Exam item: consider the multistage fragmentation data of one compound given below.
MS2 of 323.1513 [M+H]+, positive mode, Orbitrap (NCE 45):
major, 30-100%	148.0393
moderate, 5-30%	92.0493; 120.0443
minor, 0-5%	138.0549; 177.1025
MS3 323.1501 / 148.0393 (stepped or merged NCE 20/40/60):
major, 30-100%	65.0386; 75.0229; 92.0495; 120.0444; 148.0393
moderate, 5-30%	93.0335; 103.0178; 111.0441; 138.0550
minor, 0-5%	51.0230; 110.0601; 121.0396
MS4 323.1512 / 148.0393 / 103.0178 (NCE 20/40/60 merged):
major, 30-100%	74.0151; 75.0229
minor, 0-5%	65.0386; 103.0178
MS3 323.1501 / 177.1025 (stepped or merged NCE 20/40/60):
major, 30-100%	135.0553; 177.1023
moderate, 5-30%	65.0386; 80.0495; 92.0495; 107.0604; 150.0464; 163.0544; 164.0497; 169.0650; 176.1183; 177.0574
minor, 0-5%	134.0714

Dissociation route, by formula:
C18H19N4O2+, minus C10H13N3 gives C8H6NO2+, minus CH3NO gives C7H3O+
1. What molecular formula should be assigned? C18H18N4O2
2. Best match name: Takinib
3. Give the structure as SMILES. CCCn1c(NC(=O)c2cccc(C(N)=O)c2)nc2ccccc21
